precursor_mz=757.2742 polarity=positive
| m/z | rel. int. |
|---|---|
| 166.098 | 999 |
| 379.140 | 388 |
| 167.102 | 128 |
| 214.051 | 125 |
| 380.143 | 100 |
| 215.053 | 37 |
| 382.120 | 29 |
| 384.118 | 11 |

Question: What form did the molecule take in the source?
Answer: [2M+H]+
Question: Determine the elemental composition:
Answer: C20H18N4O4
Question: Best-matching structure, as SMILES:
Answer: CNC(=O)Nc1ccc(NC(=O)c2ccccc2NC(=O)c2ccco2)cc1
Question: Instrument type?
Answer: Bruker timsTOF Pro 2
Question: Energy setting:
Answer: 20 eV
Question: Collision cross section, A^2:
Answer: 266.7
